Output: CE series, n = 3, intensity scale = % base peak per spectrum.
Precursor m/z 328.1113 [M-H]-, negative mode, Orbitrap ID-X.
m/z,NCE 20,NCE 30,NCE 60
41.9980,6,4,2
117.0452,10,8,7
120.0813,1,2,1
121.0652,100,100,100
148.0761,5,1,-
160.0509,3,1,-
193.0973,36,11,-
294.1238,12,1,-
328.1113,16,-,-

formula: C17H19N3O2S
smiles: Cc1ccc(C)c(OCC(=O)NNC(=S)Nc2ccccc2)c1
